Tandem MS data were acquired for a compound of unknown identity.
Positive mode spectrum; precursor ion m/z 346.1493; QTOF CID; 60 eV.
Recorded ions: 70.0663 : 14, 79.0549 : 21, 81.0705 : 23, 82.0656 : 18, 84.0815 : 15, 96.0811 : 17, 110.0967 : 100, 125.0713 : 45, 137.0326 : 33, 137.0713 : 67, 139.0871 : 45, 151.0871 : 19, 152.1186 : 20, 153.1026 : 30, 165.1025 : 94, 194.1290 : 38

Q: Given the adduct [M+H]+, what is the neutral mass? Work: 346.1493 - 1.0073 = 345.1420 Da.
Tolerance 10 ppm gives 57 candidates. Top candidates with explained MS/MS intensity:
C10H20N9O3P -1.9 ppm, 100%
C14H18F3N5O2 +2.2 ppm, 100%
C11H20ClN9O2 -2.4 ppm, 100%
C16H19N5O4 -4.9 ppm, 100%
C11H19N7O6 +6.8 ppm, 100%
Spectrum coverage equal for C14H18F3N5O2 and C16H19N5O4. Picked C14H18F3N5O2, +2.2 ppm, RDBE 7.
Fragment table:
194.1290 C10H16N3O+, loss of C4H3F3N2O
165.1025 C9H13N2O+, loss of C5H6F3N3O
153.1026 C8H13N2O+, loss of C6H6F3N3O
139.0871 C7H11N2O+, loss of C7H8F3N3O
137.0713 C7H9N2O+, loss of C7H10F3N3O
137.0326 C4H4F3N2+, loss of C10H15N3O2
125.0713 C6H9N2O+, loss of C8H10F3N3O
110.0967 C7H12N+, loss of C7H7F3N4O2
81.0705 C6H9+, loss of C8H10F3N5O2
Bond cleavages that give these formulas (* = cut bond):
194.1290 *CN1CCCC(c2nnc(C)o2)C1C
165.1025 *CCCC(c1nnc(C)o1)C(*)C
153.1026 *CCC(c1nnc(C)o1)C(*)C
110.0967 *CN1CCCC(*)C1C
We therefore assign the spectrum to Cc1nnc(C2CCCN(Cc3nc(CC(F)(F)F)no3)C2C)o1, a compound of formula C14H18F3N5O2.
